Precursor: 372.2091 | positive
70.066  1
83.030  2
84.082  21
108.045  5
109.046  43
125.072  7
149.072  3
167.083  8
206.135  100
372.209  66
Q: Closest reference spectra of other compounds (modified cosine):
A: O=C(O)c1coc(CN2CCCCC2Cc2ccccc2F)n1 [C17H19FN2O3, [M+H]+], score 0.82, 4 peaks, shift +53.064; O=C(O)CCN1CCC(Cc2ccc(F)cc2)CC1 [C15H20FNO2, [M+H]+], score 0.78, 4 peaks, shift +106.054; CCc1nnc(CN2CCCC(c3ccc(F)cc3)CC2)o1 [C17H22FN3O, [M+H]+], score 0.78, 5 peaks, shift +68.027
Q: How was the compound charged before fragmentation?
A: [M+H]+
Q: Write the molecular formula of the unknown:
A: C21H26FN3O2
Q: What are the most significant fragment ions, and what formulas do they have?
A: 206.135 C13H17FN+; 109.046 C7H6F+; 84.082 C5H10N+
Q: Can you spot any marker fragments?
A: 109.046 = fluorobenzyl
Q: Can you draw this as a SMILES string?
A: c1ccc(CCCN2CCC(Oc3ccnc(CNC(C)=O)c3)C2)cc1F
Q: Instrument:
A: Bruker timsTOF Pro 2
Q: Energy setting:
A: stepped 20/40/60 eV
Q: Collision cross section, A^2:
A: 183.6
